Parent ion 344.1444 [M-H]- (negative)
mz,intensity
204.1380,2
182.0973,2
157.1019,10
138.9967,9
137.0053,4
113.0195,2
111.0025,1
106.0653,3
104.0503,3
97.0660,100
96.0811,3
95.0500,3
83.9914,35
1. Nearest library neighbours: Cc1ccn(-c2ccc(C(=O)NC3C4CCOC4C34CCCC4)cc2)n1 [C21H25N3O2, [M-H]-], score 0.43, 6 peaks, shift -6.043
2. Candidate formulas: C18H23N3O2S (+1.7 ppm), C17H25ClFNO3 (+2.8 ppm), C16H28NO3PS (-3.1 ppm), C12H28ClN3O4S (+8.0 ppm), C23H23NS (-10.0 ppm); 58 CHNOPSFCl formulas within 10 ppm
3. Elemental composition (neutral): C18H23N3O2S
4. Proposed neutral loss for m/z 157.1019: C6H9N3O2S
5. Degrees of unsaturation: 9
6. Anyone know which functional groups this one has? alcohol; urea; benzene ring; thiazole
7. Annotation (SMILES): O=C(NCc1nccs1)NC(c1ccccc1)C1(CO)CCCC1
8. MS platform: Bruker timsTOF Pro 2
9. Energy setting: 40 eV
10. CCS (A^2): 184.1
